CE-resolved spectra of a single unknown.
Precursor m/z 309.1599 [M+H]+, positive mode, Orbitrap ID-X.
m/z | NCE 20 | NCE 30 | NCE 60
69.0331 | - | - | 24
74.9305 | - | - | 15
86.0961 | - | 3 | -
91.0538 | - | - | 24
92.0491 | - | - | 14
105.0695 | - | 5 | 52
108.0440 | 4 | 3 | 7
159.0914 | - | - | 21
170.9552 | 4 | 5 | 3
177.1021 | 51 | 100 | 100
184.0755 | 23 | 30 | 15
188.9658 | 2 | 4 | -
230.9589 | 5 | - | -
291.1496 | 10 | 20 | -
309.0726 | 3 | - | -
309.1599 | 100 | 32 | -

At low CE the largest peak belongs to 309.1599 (C19H21N2O2+); by high CE, 177.1021 (C10H13N2O+) is largest.
{"formula": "C19H20N2O2", "smiles": "O=C(CCc1ccccc1)Nc1cccc(N2CCCC2=O)c1"}
